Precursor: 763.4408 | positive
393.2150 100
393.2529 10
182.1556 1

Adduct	[2M+Na]+
Formula	C22H30N2O3
Fragments	393.2150 C22H30N2NaO3+
Groups	amide; benzene ring; piperidine; pyrrolidine
Smiles	Cc1ccc(C(=O)N2CCCC(C(=O)N3CCC(C4CCOC4)C3)C2)cc1
Instrument	Bruker timsTOF Pro 2
Collision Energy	40 eV
Ccs	275.7
